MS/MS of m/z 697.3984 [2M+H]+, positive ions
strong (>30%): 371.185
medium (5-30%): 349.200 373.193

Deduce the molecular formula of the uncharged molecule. C21H24N4O. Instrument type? Bruker timsTOF Pro 2. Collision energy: 40 eV. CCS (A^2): 264.5.
